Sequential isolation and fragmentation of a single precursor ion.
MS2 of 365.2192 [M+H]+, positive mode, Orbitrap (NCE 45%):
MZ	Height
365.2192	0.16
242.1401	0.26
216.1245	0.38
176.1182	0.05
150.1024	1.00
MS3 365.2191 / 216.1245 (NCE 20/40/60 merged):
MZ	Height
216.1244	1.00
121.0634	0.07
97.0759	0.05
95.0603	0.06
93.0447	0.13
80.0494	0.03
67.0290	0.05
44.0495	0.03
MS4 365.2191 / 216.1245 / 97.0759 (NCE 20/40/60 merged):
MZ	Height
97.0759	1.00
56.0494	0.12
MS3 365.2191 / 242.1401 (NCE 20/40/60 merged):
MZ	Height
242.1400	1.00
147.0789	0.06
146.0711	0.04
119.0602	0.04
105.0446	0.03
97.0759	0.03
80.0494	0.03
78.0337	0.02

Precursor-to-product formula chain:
C19H25N8+, minus C8H11N3 gives C11H14N5+, minus C6H5N3 gives C5H9N2+
C19H25N8+, minus C6H9N3 gives C13H16N5+
1. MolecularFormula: C19H24N8
2. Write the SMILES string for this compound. Cc1cc(C)n(-c2cc(N3CCN(c4ncnc(C)c4C)CC3)ncn2)n1
